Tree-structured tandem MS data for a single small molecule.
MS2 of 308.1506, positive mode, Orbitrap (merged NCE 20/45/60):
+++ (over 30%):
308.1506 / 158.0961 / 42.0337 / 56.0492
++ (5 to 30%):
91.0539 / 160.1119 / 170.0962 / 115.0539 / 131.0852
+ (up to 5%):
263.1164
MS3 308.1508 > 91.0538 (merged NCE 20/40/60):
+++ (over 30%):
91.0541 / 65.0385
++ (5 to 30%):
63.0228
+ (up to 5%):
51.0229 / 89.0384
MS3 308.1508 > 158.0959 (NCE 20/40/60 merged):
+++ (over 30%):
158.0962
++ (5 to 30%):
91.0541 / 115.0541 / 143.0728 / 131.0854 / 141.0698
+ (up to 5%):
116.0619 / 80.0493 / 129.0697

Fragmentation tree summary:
C17H18N5O+ -(C10H11N5O)-> C7H7+
C17H18N5O+ -(C6H6N4O)-> C11H12N+
Q: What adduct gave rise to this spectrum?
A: [M+H]+
Q: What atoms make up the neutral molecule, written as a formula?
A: C17H17N5O
Q: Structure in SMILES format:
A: c1ccc(C2(c3nc(-c4ccncn4)no3)CCNCC2)cc1
